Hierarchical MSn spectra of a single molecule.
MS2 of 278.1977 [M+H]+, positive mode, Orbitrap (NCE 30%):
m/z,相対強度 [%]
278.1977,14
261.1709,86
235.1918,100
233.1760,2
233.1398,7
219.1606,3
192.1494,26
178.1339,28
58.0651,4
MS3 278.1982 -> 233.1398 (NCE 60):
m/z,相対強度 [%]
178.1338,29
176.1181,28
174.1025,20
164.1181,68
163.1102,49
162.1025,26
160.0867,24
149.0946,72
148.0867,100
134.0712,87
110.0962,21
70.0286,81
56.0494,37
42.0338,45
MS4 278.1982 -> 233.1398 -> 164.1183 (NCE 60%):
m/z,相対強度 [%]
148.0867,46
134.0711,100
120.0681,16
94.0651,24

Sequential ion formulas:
C14H24N5O+ -(C2H7N)-> C12H17N4O+ -(C3H3NO)-> C9H14N3+
What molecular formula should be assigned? C14H23N5O. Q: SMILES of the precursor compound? CC(C)(C)c1ccnc(N2CCCN(C(N)=O)CC2)n1. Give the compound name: 4-(4-tert-butylpyrimidin-2-yl)-1,4-diazepane-1-carboxamide.
